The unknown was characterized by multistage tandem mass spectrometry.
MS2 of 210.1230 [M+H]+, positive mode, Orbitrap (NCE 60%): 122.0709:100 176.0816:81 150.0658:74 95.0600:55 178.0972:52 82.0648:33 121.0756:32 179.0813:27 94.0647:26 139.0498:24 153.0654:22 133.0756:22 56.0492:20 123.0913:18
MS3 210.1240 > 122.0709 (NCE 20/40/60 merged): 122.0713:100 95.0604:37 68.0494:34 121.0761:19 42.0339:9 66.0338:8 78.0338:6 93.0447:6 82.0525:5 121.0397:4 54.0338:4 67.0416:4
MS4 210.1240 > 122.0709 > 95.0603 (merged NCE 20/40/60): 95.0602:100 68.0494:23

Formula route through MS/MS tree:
C10H16N3O2+ -(C4H8O2)-> C6H8N3+ -(CHN)-> C5H7N2+
Formula	C10H15N3O2
Smiles	COC(=O)c1cnc(C2CCNCC2)[nH]1
Name	methyl 2-(piperidin-4-yl)-1H-imidazole-4-carboxylate
